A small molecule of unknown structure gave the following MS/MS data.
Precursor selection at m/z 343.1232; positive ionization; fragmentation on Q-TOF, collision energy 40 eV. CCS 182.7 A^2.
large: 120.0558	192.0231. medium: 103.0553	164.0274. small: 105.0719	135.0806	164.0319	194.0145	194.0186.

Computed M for [M+H]+: 343.1232 - 1.0073 = 342.1159
formula_candidates=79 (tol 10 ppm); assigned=C17H18N4O2S; error=+2.6 ppm; rdbe=11
Main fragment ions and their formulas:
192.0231 C8H6N3OS+, loss of C9H13NO
164.0274 C7H6N3S+, loss of C10H13NO2
135.0806 C9H11O+, loss of C8H8N4OS
103.0553 C8H7+, loss of C9H12N4O2S
Give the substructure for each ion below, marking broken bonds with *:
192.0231 *C(=O)c1csc(-c2cnn(C)c2)n1
164.0274 *c1csc(-c2cnn(C)c2)n1
135.0806 *CC(OC)c1ccccc1
103.0553 *CC(*)c1ccccc1
Verdict: c1nn(C)cc1-c1nc(C(=O)NCC(OC)c2ccccc2)cs1 (formula C17H18N4O2S).
